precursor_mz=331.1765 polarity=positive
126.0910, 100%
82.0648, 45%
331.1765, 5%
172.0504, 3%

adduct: [M+H]+
neutral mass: 330.1692
candidate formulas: C17H22N4O3 (+0.1 ppm), C10H22N10OS (-2.0 ppm), C14H23FN4O4 (-3.4 ppm); 22 CHNOPSFCl formulas within 5 ppm
formula: C17H22N4O3
smiles: Cc1noc(COc2ccc(NC(=O)CCC3CCNC3)cc2)n1
instrument: Orbitrap ID-X
collision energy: NCE 30%
